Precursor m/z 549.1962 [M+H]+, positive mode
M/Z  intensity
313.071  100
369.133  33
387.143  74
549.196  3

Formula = C27H32O12
Smiles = COc1ccc(-c2oc3c(CCC(C)(C)O)c(OC4OC(CO)C(O)C(O)C4O)cc(O)c3c(=O)c2O)cc1
Name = Maohuoside A
Instrument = Orbitrap ID-X
Collision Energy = NCE 20/30/60 merged
